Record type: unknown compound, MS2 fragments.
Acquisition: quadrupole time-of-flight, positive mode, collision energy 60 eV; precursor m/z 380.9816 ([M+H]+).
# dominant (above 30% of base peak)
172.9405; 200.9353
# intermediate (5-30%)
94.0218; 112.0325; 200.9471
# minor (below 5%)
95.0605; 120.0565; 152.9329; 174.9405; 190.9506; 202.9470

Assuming [M+H]+, subtracting the adduct gives 380.9816 - 1.0073 = 379.9743 Da for the neutral.
The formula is C14H10BrFN4OS (+0.1 ppm, RDBE 11).
Given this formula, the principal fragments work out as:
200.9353 C7H3BrFO+, loss of C7H8N4S
172.9405 C6H3BrF+, loss of C8H8N4OS
94.0218 C6H3F+, loss of C8H8BrN4OS
Substructure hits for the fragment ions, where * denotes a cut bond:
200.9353 *C(=O)c1cc(F)ccc1Br
172.9405 *c1cc(F)ccc1Br
94.0218 *c1ccc(F)cc1*
Hence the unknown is Cn1cc(-c2csc(NC(=O)c3cc(F)ccc3Br)n2)cn1, corresponding to C14H10BrFN4OS.
